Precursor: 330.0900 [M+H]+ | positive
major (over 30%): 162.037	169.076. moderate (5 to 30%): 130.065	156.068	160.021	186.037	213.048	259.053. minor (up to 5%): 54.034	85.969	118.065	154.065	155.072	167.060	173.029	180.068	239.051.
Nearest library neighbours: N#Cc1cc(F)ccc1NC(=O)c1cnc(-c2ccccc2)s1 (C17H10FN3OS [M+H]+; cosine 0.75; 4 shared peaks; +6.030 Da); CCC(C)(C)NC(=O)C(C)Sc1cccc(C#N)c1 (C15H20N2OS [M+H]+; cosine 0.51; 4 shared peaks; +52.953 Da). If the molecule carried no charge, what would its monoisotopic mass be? 329.0834. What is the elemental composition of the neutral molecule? C16H15N3O3S. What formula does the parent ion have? C16H16N3O3S+. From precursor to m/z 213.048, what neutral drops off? C4H7NO3. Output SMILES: COC(=O)CNC(=O)c1csc(-c2cc3ccccc3n2C)n1. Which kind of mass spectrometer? Orbitrap ID-X. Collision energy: NCE 60.
